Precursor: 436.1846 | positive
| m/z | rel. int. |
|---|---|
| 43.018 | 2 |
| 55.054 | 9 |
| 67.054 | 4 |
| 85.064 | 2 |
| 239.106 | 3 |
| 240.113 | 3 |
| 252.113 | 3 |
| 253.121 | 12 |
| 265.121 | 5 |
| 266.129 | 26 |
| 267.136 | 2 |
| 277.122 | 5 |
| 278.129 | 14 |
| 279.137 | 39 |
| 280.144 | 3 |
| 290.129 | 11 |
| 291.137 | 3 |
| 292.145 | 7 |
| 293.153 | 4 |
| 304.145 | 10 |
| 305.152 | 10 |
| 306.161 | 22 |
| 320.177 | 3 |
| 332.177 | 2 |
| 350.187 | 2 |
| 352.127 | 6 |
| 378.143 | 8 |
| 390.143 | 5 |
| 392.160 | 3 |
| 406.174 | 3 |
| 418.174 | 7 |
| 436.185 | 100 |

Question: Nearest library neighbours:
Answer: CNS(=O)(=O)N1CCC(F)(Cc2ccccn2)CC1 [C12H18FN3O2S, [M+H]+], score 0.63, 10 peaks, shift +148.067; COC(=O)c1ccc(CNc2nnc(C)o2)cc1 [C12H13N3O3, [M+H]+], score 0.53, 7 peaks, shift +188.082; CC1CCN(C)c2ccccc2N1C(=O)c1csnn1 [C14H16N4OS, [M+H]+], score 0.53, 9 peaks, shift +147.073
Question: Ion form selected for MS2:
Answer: [M+H]+
Question: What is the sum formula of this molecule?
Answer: C22H24F3N3O3
Question: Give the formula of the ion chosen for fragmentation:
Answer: C22H25F3N3O3+
Question: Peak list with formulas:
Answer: 306.161 C19H20N3O+, 278.129 C17H16N3O+, 266.129 C16H16N3O+
Question: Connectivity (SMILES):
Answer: Cc1cc(-c2ccc3nc(C4CCOCC4)n(CCOC(F)(F)F)c3c2)cn(C)c1=O
Question: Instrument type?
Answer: Orbitrap ID-X
Question: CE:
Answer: merged NCE 20/60
